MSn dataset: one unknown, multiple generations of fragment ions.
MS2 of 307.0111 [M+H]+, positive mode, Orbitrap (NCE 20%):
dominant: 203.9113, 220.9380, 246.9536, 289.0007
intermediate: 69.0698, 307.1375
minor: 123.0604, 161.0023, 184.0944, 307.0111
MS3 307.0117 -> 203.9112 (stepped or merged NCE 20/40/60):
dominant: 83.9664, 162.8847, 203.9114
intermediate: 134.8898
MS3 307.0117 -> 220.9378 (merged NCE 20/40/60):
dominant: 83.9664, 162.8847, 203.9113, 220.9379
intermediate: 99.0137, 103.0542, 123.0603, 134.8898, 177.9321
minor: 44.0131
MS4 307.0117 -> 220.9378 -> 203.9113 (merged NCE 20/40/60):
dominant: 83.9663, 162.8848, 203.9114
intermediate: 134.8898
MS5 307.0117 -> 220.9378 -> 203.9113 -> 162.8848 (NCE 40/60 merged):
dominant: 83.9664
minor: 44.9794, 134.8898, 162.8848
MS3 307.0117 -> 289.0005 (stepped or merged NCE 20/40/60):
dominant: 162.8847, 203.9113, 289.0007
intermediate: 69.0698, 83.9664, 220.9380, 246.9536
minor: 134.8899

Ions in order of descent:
C10H16BrN2O2S+ -(C5H13NO)-> C5H3BrNOS+
C10H16BrN2O2S+ -(C5H10O)-> C5H6BrN2OS+ -(H3N)-> C5H3BrNOS+ -(C2H3N)-> C3BrOS+
C10H16BrN2O2S+ -(H2O)-> C10H14BrN2OS+
Elemental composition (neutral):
C10H15BrN2O2S
Report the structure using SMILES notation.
Cc1nsc(Br)c1C(=O)NC(C)CC(C)O
